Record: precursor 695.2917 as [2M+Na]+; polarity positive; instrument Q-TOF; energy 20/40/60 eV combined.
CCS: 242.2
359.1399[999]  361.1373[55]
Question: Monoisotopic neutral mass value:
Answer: 336.1508
Question: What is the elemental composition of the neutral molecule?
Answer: C17H24N2O3S
Question: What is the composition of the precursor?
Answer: C34H48N4NaO6S2+
Question: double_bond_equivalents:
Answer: 7
